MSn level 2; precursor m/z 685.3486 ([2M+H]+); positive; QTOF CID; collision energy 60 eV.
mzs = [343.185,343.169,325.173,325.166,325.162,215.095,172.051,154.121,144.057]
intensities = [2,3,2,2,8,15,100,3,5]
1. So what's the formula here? C18H22N4O3
2. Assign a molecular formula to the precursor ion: C36H45N8O6+
3. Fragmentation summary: 215.095 C11H11N4O+, 172.051 C9H6N3O+, 144.057 C8H6N3+
4. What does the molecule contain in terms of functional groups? amide, alcohol, benzene ring, morpholine
5. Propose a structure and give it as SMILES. O=C(c1ccc(-c2ncn[nH]2)cc1)N1CCOCC1C1CCCC1O
